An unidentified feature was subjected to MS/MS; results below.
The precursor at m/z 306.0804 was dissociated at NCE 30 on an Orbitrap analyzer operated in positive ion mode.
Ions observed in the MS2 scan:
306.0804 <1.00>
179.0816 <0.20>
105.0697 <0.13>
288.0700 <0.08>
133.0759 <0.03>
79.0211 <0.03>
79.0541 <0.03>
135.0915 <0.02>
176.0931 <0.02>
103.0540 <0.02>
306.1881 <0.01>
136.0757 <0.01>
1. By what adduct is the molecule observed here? [M+H]+
2. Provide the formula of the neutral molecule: C15H13ClFN3O
3. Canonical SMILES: O=C(Nc1ccc(Cl)c(F)c1)c1cc2c(nn1)CCCC2
